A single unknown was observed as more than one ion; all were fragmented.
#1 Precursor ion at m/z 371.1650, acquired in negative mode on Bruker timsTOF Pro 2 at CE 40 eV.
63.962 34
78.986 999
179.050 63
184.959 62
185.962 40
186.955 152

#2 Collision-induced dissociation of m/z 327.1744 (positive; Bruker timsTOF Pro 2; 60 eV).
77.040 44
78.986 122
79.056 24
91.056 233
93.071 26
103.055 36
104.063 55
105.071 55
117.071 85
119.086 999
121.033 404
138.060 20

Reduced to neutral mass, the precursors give 326.1668 from 371.1650 as [M+HCOO]-; 326.1671 from 327.1744 as [M+H]+.
Question: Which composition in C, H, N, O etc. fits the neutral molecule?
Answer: C16H26N2O3S
Question: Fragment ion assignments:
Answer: from the [M+H]+ precursor, 121.033 C4H9O2S+; 119.086 C9H11+; 117.071 C9H9+; 91.056 C7H7+; 78.986 CH3O2S+
Question: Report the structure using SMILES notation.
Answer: Cc1cc(C)cc(CC(C)NC(=O)NCCCS(C)(=O)=O)c1
